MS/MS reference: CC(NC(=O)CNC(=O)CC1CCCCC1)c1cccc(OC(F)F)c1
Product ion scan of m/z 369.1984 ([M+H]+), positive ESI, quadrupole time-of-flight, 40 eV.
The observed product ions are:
97.1021:0.27 = C7H13+
103.0551:0.13
105.0713:0.02
121.0658:0.19
123.0613:0.05
125.0969:0.34 = C8H13O+
131.0503:0.08
151.0555:0.02 = C9H8FO+
154.1237:0.06 = C9H16NO+
171.0628:1.00 = C9H9F2O+
182.1185:0.04
